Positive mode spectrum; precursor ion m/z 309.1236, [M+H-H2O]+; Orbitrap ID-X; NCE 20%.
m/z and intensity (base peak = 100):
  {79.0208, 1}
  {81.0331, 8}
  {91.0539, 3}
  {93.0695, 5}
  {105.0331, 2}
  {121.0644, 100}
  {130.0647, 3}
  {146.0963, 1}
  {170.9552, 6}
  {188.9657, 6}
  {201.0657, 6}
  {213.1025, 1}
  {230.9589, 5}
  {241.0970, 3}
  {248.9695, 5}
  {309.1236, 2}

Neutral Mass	326.1267
Fragments	201.0657 C11H9N2O2+, 121.0644 C8H9O+, 81.0331 C5H5O+
Formula	C18H18N2O4
Rdbe	11
Groups	amide, alcohol, benzene ring, furan
Smiles	C(c1ccco1)C(C)(O)CNC(=O)c1cc(-c2ccccc2)on1
